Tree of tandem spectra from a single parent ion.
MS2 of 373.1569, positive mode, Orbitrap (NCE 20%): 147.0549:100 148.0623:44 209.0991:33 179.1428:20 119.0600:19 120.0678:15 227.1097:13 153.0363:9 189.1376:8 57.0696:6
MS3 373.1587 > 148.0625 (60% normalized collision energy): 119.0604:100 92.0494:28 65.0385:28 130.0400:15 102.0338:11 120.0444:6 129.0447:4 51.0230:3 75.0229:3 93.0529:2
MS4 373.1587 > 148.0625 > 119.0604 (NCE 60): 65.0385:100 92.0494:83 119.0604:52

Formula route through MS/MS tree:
C20H25N2O3S+ -(C12H17O2S)-> C8H8N2O+ -(CHO)-> C7H7N2+
- Which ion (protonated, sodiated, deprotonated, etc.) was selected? [M+H]+
- Which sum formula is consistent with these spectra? C20H24N2O3S
- Identify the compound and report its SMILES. Cc1cc(C(C)(C)C)cc(C)c1S(=O)(=O)N1CC(=O)Nc2ccccc21
